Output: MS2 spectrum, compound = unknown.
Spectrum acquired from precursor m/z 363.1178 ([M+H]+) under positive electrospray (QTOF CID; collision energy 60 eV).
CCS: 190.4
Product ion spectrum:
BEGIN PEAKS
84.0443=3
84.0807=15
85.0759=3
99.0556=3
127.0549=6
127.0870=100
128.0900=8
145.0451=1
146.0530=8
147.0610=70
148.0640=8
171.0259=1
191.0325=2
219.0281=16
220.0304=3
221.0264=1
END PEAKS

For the [M+H]+ case the neutral comes to 363.1178 - 1.0073 = 362.1105 Da.
Mass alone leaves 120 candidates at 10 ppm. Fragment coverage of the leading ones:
C11H19N6O6P +0.4 ppm, 97%
C18H19FN2O3S +1.3 ppm, 96%
C10H15FN8O6 +1.8 ppm, 97%
C12H15N10O2P -3.3 ppm, 97%
No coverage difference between C18H19FN2O3S and C11H19N6O6P was observed; formula = C18H19FN2O3S (+1.3 ppm, RDBE 10).
Top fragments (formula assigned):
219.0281 C12H8FOS+, loss of C6H12N2O2
127.0870 C6H11N2O+, loss of C12H9FO2S
99.0556 C4H7N2O+, loss of C14H13FO2S
84.0807 C5H10N+, loss of C13H10FNO3S
Assign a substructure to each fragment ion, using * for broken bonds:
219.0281 *C(=O)c1cc(C)c(-c2ccc(F)cc2)s1
Final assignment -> 5-(4-fluorophenyl)-4-methyl-N-[3-(2-oxo-1,3-oxazolidin-3-yl)propyl]thiophene-2-carboxamide, C18H19FN2O3S, Cc1cc(C(=O)NCCCN2CCOC2=O)sc1-c1ccc(F)cc1
